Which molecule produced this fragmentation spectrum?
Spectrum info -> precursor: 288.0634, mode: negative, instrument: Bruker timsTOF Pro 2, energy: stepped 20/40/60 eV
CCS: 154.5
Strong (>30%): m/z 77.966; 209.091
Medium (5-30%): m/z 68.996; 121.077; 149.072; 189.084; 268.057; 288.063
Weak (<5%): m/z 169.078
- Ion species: [M-H]-
- What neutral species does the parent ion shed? FH (hydrogen fluoride) to 268.057
- Formula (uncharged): C8H14F3N3O3S
- Propose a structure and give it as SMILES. NS(=O)(=O)N1CCC(C(=O)NCC(F)(F)F)CC1
